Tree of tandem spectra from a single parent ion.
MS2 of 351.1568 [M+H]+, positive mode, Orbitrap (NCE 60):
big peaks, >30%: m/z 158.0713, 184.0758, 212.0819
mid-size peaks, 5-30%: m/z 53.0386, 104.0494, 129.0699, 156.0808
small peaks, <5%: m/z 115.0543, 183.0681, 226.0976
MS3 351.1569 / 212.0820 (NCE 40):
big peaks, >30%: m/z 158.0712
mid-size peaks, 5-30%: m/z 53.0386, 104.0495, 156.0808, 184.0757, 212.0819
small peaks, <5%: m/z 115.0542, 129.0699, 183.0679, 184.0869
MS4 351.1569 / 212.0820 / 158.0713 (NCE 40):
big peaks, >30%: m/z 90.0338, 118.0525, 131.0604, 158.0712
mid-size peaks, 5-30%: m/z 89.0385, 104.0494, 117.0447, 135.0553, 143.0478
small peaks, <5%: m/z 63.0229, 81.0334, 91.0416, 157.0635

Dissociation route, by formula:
C18H19N6O2+, minus C6H9N3O gives C12H10N3O+, minus C3H2O gives C9H8N3+
What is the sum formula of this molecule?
C18H18N6O2
Q: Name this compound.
EiM08-38283
Compound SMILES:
Cc1nc2c3ccccc3[nH]n2c(=O)c1CCC(=O)Nc1cnn(C)c1
